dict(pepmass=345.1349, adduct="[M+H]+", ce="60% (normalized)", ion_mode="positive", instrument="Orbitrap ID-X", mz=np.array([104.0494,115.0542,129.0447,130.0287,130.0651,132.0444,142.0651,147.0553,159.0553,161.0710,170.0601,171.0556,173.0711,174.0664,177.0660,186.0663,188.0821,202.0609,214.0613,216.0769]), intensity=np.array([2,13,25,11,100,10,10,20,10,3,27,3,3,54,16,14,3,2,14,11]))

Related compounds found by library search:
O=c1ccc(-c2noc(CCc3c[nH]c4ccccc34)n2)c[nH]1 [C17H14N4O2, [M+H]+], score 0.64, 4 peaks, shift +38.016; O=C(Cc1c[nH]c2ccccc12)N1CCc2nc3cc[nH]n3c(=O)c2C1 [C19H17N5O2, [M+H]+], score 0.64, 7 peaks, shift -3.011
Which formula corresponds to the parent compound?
C20H16N4O2
Precursor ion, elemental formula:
C20H17N4O2+
MS2 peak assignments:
214.0613 C11H8N3O2+; 186.0663 C10H8N3O+; 174.0664 C9H8N3O+; 170.0601 C11H8NO+; 147.0553 C8H7N2O+; 130.0651 C9H8N+; 129.0447 C8H5N2+; 115.0542 C9H7+
Based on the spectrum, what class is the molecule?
Organoheterocyclic compounds > Diazanaphthalenes > Benzodiazines
Structure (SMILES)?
O=C1NCc2nc3ccccc3c(=O)n2C1Cc1c[nH]c2ccccc12
Substance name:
Glyantrypine
Give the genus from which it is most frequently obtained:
Aspergillus
